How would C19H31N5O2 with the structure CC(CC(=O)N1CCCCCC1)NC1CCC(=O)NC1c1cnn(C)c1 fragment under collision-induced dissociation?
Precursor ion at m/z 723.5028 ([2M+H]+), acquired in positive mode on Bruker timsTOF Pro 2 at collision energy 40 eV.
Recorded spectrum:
big peaks [30-100%] at m/z 362.2543 345.2291 246.1246.
mid-size peaks [5-30%] at m/z 185.1650 221.1394.
small peaks [0-5%] at m/z 178.0998 142.1255 346.2241.
CCS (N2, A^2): 275.6
